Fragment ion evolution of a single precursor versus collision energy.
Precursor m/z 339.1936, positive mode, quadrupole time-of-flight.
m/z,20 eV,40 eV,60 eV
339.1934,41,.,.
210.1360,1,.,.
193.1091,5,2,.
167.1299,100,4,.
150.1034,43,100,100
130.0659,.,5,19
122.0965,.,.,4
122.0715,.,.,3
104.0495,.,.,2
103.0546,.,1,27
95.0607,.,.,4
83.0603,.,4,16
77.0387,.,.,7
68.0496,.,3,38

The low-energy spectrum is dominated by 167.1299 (C8H15N4+), the high-energy spectrum by 150.1034 (C8H12N3+).
Precursor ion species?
[M+H]+
Which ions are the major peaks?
167.1299 C8H15N4+; 150.1034 C8H12N3+; 130.0659 C9H8N+; 103.0546 C8H7+; 83.0603 C4H7N2+; 68.0496 C4H6N+
Which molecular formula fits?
C18H22N6O
Structure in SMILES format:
CCc1nc2n(n1)CCCC2NC(=O)NC(C)c1cccc(C#N)c1
